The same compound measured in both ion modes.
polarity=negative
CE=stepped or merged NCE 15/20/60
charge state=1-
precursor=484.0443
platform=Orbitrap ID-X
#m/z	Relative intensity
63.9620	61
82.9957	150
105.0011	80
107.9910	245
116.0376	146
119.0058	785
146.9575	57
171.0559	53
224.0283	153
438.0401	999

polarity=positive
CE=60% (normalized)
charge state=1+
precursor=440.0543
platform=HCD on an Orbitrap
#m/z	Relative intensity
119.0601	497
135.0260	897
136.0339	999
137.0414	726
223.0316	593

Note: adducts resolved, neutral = 439.0461 from 484.0443 as [M+HCOO]-; 439.0470 from 440.0543 as [M+H]+.
Question: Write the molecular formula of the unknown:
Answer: C18H15F2N3O4S2
Question: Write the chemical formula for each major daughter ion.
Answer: from the [M+HCOO]- precursor, 438.0401 C18H14F2N3O4S2-; 119.0058 C3HF2N2O-; 116.0376 C7H4N2-; 107.9910 C5H2NS-; 82.9957 C4H3S-
Question: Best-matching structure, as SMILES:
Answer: CC1CC(NC(=O)c2ccc(-c3noc(C(F)F)n3)cc2)c2ccsc2S1(=O)=O
